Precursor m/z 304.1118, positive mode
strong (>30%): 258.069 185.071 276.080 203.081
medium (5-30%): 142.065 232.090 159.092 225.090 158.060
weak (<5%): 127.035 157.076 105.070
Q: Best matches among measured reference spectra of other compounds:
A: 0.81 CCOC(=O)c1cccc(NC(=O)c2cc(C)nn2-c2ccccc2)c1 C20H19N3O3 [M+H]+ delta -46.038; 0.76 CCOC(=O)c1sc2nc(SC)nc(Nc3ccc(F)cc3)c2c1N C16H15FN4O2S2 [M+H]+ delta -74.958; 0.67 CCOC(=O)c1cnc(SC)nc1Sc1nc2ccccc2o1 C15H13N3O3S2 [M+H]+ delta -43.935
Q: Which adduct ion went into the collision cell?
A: [M+H]+
Q: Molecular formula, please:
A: C15H17N3O2S
Q: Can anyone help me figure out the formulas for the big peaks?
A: 276.080 C13H14N3O2S+, 258.069 C13H12N3OS+, 232.090 C12H14N3S+
Q: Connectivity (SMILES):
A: CCOC(=O)c1cnc(SC)nc1Nc1ccccc1C
Q: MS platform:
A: Orbitrap ID-X
Q: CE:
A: NCE 45
